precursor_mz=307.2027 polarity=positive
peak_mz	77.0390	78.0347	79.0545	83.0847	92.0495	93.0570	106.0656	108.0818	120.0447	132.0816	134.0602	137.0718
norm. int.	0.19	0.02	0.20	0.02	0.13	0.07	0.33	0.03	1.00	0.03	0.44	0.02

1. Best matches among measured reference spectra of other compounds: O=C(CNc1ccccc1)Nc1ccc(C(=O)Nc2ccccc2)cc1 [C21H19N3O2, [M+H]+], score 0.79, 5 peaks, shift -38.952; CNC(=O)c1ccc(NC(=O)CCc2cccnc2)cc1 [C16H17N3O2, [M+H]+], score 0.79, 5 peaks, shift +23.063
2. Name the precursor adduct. [M+H]+
3. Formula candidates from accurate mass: C16H31ClO3 (-2.4 ppm), C17H26N2O3 (+3.5 ppm), C12H24F2N6O (-8.3 ppm); 15 CHNOPSFCl formulas within 10 ppm
4. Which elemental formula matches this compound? C17H26N2O3
5. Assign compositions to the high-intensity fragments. 134.0602 C8H8NO+, 120.0447 C7H6NO+, 106.0656 C7H8N+
6. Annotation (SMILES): CN(c1ccc(C(=O)NC(CO)CO)cc1)C1CCCCC1
7. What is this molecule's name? 4-[cyclohexyl(methyl)amino]-N-(1,3-dihydroxypropan-2-yl)benzamide
8. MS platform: Bruker timsTOF Pro 2
9. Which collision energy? 60 eV
